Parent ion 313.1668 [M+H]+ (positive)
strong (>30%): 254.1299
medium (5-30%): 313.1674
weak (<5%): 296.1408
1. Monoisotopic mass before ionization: 312.1586
2. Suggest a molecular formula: C17H20N4O2
3. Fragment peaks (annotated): 254.1299 C15H16N3O+
4. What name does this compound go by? 3-(1-acetylpiperidin-3-yl)-1-phenyl-1H-pyrazole-4-carboxamide
5. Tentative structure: C1CCN(C(C)=O)CC1c1nn(-c2ccccc2)cc1C(N)=O
6. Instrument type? Bruker timsTOF Pro 2
7. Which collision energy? 20 eV
8. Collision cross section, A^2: 172.5
